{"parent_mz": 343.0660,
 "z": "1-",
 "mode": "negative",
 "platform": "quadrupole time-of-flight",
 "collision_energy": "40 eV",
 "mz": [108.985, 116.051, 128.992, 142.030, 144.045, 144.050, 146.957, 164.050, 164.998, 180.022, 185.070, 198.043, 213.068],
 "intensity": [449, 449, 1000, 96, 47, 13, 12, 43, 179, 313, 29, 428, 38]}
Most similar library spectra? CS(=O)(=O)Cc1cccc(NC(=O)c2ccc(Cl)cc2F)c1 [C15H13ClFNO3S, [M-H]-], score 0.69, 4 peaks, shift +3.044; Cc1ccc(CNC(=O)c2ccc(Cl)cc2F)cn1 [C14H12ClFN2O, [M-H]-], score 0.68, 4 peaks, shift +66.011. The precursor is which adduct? [M-H]-. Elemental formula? C18H14ClFN2O2. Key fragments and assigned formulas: 128.992 C6H3ClF-; 116.051 C8H6N-; 108.985 C6H2Cl-. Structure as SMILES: C#Cc1cccc(NC(=O)CN(C)C(=O)c2ccc(Cl)cc2F)c1.
